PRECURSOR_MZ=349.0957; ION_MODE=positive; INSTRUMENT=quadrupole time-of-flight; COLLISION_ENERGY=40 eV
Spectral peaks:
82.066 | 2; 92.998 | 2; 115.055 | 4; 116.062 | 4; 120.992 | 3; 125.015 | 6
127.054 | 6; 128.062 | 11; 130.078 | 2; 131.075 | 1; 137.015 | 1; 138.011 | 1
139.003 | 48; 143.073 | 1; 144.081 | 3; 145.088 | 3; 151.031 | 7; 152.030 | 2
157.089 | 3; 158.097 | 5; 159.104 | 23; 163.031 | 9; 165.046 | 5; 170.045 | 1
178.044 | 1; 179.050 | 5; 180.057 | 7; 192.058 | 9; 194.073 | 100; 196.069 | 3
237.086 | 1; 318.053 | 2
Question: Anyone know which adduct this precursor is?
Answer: [M+H]+
Question: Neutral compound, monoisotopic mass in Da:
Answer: 348.0877
Question: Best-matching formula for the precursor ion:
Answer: C17H18ClN2O4+
Question: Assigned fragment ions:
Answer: 194.073 C11H13ClN+; 159.104 C11H13N+; 139.003 C6H3O4+
Question: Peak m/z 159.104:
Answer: C11H13N+
Question: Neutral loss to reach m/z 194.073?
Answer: C6H5NO4
Question: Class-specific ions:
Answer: 125.015 = chlorobenzyl
Question: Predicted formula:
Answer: C17H17ClN2O4
Question: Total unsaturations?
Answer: 10
Question: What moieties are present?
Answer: carboxylic acid; amide; tertiary amine; benzene ring; pyrrolidine; furan; aryl chloride
Question: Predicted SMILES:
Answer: CN1CCC(NC(=O)c2cc(C(=O)O)co2)C1c1ccc(Cl)cc1
